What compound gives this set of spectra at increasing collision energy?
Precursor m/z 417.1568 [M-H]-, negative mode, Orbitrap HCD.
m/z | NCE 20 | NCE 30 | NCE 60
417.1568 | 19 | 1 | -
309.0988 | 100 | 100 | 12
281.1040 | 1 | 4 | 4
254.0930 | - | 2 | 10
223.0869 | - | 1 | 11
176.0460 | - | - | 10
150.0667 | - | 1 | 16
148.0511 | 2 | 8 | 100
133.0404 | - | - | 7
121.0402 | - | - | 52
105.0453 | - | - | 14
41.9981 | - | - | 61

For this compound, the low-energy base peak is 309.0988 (C16H13N4O3-) and the high-energy base peak is 148.0511 (C7H6N3O-).
fragments	309.0988 C16H13N4O3-; 176.0460 C8H6N3O2-; 150.0667 C7H8N3O-; 148.0511 C7H6N3O-; 121.0402 C6H5N2O-; 105.0453 C6H5N2-; 41.9981 CNO-
formula	C23H22N4O4
smiles	O=C(NCc1ccc(C(=O)N2CCc3c(nc[nH]c3=O)C2)cc1)OCc1ccccc1
